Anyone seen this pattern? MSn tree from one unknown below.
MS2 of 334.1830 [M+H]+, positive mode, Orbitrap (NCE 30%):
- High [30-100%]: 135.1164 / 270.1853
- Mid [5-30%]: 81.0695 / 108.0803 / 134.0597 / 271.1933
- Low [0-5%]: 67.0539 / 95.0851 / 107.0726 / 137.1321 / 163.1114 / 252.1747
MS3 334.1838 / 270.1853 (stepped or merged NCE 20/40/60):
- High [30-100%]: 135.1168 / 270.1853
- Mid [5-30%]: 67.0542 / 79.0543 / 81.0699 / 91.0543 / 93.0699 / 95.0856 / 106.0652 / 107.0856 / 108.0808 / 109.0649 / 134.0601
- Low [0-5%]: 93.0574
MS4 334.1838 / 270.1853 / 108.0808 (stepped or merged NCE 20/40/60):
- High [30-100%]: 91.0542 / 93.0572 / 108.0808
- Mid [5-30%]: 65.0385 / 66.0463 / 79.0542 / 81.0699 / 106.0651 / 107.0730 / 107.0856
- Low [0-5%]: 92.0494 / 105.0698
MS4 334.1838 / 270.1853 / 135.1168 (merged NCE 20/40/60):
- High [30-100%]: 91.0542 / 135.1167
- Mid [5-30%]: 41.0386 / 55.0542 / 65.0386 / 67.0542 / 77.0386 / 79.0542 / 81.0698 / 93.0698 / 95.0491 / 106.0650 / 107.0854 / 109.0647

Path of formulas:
C19H28NO2S+, minus CH4OS gives C18H24NO+, minus C11H14O gives C7H10N+
C19H28NO2S+, minus CH4OS gives C18H24NO+, minus C8H9NO gives C10H15+
Question: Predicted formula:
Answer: C19H27NO2S
Question: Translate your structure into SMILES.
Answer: C[S+]([O-])Cc1cccc(NC(=O)C2CCC3CCCCC3C2)c1
